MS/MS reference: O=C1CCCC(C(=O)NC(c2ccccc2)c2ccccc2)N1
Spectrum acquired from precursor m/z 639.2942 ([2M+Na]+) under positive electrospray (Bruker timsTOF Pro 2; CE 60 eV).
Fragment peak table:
MZ=91.0542 height=2 / MZ=129.1044 height=3 / MZ=163.0196 height=2 / MZ=167.0851 height=16 / MZ=173.0701 height=3 / MZ=196.0738 height=3 / MZ=331.1423 height=100
CCS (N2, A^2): 249.6
